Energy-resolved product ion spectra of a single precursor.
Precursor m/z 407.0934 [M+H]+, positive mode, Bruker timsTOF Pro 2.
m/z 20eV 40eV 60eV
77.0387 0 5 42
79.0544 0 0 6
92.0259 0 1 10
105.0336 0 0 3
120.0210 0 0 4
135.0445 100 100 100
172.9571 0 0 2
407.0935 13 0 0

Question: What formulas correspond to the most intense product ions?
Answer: 135.0445 C8H7O2+; 77.0387 C6H5+
Question: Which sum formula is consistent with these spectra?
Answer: C20H20Cl2N2O3
Question: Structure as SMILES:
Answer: COc1ccccc1C(=O)N1CCCN(C(=O)c2ccc(Cl)cc2Cl)CC1
